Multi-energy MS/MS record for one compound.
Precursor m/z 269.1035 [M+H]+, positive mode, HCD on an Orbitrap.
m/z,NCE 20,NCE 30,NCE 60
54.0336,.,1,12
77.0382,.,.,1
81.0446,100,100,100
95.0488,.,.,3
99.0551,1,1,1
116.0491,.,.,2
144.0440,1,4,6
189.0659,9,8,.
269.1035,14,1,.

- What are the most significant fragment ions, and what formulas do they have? 81.0446 C4H5N2+; 54.0336 C3H4N+
- Deduce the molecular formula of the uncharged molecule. C14H12N4O2
- Any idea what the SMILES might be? O=C(NCc1cnc[nH]1)c1cc(-c2ccccc2)no1
